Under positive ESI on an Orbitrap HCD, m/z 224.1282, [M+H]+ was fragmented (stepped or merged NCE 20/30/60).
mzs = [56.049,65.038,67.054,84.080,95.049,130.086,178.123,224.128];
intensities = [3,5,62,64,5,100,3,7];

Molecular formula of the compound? C12H17NO3. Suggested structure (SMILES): O=C(O)C1CCCCN1C(=O)C1CC=CC1.
